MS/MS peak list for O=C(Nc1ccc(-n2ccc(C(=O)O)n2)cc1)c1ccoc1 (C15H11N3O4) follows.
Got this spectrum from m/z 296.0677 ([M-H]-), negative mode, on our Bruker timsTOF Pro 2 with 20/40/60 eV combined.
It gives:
ion 133.0400: 26
ion 157.0603: 133
ion 158.0692: 67
ion 184.0517: 152
ion 201.0673: 20
ion 252.0786: 1000
ion 296.0683: 25
